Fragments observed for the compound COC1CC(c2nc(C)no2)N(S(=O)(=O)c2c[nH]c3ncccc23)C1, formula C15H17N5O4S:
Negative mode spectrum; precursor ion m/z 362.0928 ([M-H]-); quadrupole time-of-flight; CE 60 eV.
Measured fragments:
strong (>30%): 117.0448 [C7H5N2-] 116.0374
medium (5-30%): 132.0323 115.0296 [C7H3N2-]
weak (<5%): 180.0000 103.0294 [C6H3N2-]
